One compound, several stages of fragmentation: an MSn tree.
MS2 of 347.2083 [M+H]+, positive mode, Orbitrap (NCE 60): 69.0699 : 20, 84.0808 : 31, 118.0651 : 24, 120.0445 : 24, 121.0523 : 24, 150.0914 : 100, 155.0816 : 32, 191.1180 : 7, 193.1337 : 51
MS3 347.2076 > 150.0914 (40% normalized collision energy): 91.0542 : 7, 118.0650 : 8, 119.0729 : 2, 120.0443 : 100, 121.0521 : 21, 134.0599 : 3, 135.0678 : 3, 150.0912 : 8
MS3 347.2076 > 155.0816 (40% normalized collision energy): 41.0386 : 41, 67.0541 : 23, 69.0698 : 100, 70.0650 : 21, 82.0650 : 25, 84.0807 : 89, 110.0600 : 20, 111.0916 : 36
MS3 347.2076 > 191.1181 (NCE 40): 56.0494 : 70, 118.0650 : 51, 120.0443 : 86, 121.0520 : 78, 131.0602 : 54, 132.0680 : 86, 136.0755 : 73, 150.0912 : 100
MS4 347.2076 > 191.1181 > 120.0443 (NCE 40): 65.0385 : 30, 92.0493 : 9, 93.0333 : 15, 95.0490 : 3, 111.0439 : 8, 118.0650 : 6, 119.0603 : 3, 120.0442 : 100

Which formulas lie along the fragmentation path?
C18H27N4O3+ -(C9H15N3O2)-> C9H12NO+
C18H27N4O3+ -(C11H16N2O)-> C7H11N2O2+
C18H27N4O3+ -(C7H12N2O2)-> C11H15N2O+ -(C4H9N)-> C7H6NO+
Top-ranked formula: C18H26N4O3. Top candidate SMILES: COc1ccccc1N1CCN(C(=O)NC2CCCCNC2=O)CC1.
